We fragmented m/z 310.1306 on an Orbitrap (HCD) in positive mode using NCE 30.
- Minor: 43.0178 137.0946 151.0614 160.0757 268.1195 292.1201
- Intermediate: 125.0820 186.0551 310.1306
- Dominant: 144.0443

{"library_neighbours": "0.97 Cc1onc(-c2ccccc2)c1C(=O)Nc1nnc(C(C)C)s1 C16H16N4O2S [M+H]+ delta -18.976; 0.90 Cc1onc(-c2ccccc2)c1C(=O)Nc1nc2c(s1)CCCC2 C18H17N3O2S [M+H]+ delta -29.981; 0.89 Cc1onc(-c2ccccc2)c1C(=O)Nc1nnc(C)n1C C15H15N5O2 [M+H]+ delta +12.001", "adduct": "[M+H]+", "candidate_formulas": "C10H21Cl2N7 (-0.7 ppm), C16H15N5O2 (+2.4 ppm), C14H20N3O3P (-2.9 ppm), C8H19F4N5OS (-4.3 ppm); 17 CHNOPSFCl formulas within 5 ppm", "formula": "C16H15N5O2", "fragments": "186.0551 C11H8NO2+; 144.0443 C9H6NO+; 125.0820 C5H9N4+", "groups": "amide, benzene ring", "smiles": "Cc1onc(-c2ccccc2)c1C(=O)Nc1nncn1C1CC1"}
